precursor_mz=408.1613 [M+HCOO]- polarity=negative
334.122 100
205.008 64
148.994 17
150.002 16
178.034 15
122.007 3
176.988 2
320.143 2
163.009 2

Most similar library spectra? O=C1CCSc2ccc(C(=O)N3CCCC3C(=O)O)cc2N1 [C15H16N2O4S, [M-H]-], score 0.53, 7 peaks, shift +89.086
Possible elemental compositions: C18H25N3O3S (+3.9 ppm), C21H21F4N (+5.7 ppm), C12H26N7O2PS (+6.8 ppm); 62 CHNOPSFCl formulas within 10 ppm
Formula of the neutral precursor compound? C18H25N3O3S
Propose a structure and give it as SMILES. COCC1(CNC(=O)c2ccc3c(c2)NC(=O)CCS3)CCNCC1
Instrument: Bruker timsTOF Pro 2
CE: 60 eV
Collision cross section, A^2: 201.9
